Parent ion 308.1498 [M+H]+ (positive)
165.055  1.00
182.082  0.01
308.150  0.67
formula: C16H21NO5
smiles: COc1ccc(C(=O)NC2CCC(C(=O)O)CC2)c(OC)c1
instrument: Bruker timsTOF Pro 2
collision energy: 20 eV
ccs: 172.3
